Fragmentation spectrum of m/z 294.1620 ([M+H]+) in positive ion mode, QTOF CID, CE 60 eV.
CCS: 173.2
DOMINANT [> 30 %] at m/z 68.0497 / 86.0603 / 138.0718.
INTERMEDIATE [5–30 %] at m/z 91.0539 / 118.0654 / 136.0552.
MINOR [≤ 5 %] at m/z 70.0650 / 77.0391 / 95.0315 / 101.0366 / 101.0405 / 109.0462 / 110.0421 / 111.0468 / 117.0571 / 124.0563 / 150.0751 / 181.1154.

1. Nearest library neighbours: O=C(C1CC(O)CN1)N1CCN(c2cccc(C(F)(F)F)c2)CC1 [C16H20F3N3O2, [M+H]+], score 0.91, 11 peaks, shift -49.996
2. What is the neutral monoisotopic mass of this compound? 293.1540
3. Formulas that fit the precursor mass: C8H20FN9S (+0.3 ppm), C16H24NO2P (+0.9 ppm), C15H20FN3O2 (+2.6 ppm), C14H25ClFNO2 (-3.6 ppm); 15 CHNOPSFCl formulas within 10 ppm
4. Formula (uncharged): C15H20FN3O2
5. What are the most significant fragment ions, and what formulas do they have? 138.0718 C8H9FN+; 86.0603 C4H8NO+; 68.0497 C4H6N+
6. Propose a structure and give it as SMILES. C1CN(C(=O)C2CC(O)CN2)CCN1c1ccccc1F
